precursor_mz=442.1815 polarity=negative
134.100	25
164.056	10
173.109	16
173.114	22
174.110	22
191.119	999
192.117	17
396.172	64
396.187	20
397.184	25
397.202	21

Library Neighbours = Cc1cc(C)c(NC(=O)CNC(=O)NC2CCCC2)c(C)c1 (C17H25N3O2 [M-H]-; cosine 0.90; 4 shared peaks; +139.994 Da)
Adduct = [M+HCOO]-
Formula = C22H27N3O2S
Precursor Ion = C23H28N3O4S-
Fragments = 396.172 C22H26N3O2S-; 191.119 C11H15N2O-
Rdbe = 11
Smiles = Cc1cc(C)c(NC(=O)CNC(=O)CN2CCCSc3ccccc32)c(C)c1
Instrument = Bruker timsTOF Pro 2
Collision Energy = 40 eV
Ccs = 208.7
